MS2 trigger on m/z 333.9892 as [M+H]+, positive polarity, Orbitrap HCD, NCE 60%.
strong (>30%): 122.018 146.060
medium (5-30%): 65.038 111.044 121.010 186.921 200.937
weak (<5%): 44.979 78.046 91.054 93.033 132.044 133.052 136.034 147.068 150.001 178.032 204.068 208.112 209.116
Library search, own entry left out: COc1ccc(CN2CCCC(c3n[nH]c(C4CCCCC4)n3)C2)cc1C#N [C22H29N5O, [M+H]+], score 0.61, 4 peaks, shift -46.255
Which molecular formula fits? C15H12BrNOS
Major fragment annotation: 200.937 C7H6BrS+, 186.921 C6H4BrS+, 178.032 C9H8NOS+, 147.068 C9H9NO+, 146.060 C9H8NO+, 122.018 C7H6S+, 121.010 C7H5S+, 44.979 CHS+
What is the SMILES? c1ccc2nc(CCSc3ccc(Br)cc3)oc2c1
